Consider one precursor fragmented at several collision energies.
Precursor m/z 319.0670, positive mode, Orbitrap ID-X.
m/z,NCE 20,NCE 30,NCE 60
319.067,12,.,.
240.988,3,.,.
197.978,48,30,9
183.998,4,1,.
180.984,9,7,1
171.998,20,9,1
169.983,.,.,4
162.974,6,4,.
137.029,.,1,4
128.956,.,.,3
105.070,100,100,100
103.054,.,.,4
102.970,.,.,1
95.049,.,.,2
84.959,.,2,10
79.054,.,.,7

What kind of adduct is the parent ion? [M+H]+
Fragment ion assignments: 197.978 C8H5ClNOS+, 171.998 C7H7ClNS+, 105.070 C8H9+
Candidate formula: C16H15ClN2OS
Compound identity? GNF-Pf-3298
Write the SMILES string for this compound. Cc1ccc(CNC(=O)c2cc3sc(Cl)cc3n2C)cc1
